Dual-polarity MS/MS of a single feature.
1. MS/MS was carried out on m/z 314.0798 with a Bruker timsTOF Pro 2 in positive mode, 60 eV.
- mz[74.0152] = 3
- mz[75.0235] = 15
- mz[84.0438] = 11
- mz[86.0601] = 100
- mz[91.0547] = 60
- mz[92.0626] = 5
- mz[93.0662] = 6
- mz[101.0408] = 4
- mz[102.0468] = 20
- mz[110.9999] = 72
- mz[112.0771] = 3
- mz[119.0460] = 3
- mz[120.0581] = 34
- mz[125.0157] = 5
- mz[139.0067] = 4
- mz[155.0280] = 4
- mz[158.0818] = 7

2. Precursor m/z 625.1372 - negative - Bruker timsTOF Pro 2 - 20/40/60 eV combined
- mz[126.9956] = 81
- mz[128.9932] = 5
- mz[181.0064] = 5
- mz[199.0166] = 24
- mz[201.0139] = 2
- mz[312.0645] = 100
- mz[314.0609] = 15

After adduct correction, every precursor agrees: 313.0725 from 314.0798 as [M+H]+; 313.0722 from 625.1372 as [2M-H]-.
Question: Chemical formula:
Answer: C14H16ClNO5
Question: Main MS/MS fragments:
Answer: from the [2M-H]- precursor, 312.0645 C14H15ClNO5-, 181.0064 C9H6ClO2-, 126.9956 C6H4ClO-
Question: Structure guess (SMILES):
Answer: Clc1ccccc1OC(C)C(=O)N1CCOCC1C(=O)O
Question: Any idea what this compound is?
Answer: 4-[2-(2-chlorophenoxy)propanoyl]morpholine-3-carboxylic acid
